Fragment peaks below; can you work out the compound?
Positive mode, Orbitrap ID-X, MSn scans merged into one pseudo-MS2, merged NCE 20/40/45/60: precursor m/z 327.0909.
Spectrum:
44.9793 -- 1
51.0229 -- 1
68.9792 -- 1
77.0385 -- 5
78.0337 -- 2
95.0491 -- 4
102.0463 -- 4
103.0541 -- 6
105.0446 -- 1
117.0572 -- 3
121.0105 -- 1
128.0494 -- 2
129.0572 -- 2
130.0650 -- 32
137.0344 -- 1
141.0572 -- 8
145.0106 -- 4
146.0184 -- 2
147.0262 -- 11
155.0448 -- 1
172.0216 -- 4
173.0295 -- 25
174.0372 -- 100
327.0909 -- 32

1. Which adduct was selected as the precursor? [M+H]+
2. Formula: C16H14N4O2S
3. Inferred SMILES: Cn1nc(C(=O)NCc2cccnc2-c2cccs2)ccc1=O
